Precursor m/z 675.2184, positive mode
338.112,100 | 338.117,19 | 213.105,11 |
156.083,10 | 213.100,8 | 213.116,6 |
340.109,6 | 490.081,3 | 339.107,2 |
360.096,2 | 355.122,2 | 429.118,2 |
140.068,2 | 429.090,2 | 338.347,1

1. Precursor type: [2M+H]+
2. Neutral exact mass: 337.1050
3. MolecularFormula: C13H15F4N3O3
4. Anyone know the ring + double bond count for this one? 6
5. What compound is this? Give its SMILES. O=C(CNC(=O)NCCOc1ccc(F)cc1)NCC(F)(F)F
6. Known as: 2-({[2-(4-fluorophenoxy)ethyl]carbamoyl}amino)-N-(2,2,2-trifluoroethyl)acetamide
7. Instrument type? Bruker timsTOF Pro 2
8. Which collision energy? 20 eV
9. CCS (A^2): 236.5
